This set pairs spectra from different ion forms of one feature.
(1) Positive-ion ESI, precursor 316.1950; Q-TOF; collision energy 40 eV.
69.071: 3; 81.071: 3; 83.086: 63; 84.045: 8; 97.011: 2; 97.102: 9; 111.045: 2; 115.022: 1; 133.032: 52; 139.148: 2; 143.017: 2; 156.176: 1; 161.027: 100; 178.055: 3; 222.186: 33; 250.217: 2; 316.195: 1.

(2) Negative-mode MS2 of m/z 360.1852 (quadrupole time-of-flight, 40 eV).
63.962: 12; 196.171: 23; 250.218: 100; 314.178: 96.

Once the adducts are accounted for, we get 315.1877 from 316.1950 as [M+H]+, 315.1870 from 360.1852 as [M+HCOO]-.
Formula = C16H29NO3S
Fragments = from the [M+HCOO]- precursor, 314.178 C16H28NO3S-, 250.218 C16H28NO-, 196.171 C12H22NO-, 63.962 O2S-
Smiles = CC1(C)CC(NC(=O)CC2CCS(=O)(=O)C2)CC(C)(C)C1
Name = 2-(1,1-dioxo-1lambda6-thiolan-3-yl)-N-(3,3,5,5-tetramethylcyclohexyl)acetamide
